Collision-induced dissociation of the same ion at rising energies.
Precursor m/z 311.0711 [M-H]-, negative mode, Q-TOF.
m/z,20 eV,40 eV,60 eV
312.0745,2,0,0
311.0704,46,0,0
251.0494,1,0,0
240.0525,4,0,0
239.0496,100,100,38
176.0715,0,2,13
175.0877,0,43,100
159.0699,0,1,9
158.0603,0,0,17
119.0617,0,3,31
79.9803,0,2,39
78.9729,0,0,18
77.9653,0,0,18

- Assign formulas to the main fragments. 239.0496 C10H11N2O3S-; 158.0603 C10H8NO-; 79.9803 H2NO2S-; 78.9729 HNO2S-; 77.9653 NO2S-
- What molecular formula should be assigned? C13H16N2O5S
- Structure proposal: O=C(O)CCNS(=O)(=O)c1ccc2c(c1)CCCC(=O)N2
